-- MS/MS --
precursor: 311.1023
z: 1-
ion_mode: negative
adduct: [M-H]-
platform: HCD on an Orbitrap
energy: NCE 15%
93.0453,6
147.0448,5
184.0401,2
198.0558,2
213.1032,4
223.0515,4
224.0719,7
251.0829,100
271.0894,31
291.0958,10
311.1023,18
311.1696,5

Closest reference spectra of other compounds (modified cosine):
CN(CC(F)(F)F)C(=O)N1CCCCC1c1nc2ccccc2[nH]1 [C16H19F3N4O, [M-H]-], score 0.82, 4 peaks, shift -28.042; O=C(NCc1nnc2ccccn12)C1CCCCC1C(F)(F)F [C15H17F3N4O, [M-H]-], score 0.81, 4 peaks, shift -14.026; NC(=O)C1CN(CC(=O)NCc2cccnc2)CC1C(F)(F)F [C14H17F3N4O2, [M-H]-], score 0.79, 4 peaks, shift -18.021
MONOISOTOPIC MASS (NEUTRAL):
312.1086
Assigned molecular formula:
C15H15F3N2O2
Neutral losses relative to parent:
FH (hydrogen fluoride) to 291.0958
Identify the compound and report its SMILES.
O1c2ccccc2CC(C(=O)NCCCC#N)C1C(F)(F)F
